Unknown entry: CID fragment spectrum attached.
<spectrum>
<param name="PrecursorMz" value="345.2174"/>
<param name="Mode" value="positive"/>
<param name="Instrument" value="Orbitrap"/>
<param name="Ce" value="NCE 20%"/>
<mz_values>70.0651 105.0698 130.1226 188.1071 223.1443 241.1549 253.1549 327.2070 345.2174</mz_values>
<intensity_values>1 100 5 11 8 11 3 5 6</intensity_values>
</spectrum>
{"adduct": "[M+H]+", "formula": "C20H28N2O3", "smiles": "O=C(C1CCC(=O)N1Cc1ccc(C)cc1)N1CCCC1CC(C)O"}
